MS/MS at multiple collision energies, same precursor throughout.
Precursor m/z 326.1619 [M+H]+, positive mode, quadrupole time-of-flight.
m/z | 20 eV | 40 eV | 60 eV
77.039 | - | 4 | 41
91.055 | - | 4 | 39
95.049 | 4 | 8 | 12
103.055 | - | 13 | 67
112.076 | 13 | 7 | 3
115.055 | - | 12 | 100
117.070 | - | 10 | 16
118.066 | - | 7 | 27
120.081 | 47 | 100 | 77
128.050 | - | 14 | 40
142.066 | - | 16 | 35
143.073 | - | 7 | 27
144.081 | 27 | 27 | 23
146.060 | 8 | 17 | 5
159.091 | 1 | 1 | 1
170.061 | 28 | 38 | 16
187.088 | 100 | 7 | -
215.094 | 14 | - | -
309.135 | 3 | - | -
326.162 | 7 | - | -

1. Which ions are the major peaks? 215.094 C11H11N4O+; 170.061 C11H8NO+; 146.060 C9H8NO+; 144.081 C10H10N+; 143.073 C10H9N+; 142.066 C10H8N+; 128.050 C9H6N+; 120.081 C8H10N+
2. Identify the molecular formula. C17H19N5O2
3. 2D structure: n1nc(C(N)=O)cn1-c1ccc(C(C)NC(=O)C2=CCCC2)cc1
4. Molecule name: 1-(4-{1-[(cyclopent-1-en-1-yl)formamido]ethyl}phenyl)-1H-1,2,3-triazole-4-carboxamide
